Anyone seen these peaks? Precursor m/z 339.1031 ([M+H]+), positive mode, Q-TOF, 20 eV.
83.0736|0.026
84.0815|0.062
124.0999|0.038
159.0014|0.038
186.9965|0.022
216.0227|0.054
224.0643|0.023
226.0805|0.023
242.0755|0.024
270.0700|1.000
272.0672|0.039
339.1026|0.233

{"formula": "C15H16ClFN4O2", "groups": "carboxylic acid; tertiary amine; benzene ring; piperidine; aryl fluoride; aryl chloride", "smiles": "Fc1cccc(Cl)c1C(C(=O)O)N1CCCC(n2ccnn2)C1", "name": "2-(2-chloro-6-fluorophenyl)-2-[3-(1H-1,2,3-triazol-1-yl)piperidin-1-yl]acetic acid"}
